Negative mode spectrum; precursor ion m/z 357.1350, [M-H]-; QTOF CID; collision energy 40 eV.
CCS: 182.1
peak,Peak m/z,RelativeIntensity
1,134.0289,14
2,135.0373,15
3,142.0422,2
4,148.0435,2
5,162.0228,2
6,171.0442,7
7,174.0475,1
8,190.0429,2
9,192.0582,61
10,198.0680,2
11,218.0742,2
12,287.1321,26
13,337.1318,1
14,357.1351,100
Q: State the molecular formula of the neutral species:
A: C16H18F4N4O
Q: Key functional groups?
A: amide; tertiary amine; benzene ring; piperidine; imidazole; trifluoromethyl; aryl fluoride
Q: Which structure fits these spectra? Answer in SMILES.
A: CN(C(=O)c1ccc2[nH]cnc2c1F)C1CCN(CC(F)(F)F)CC1
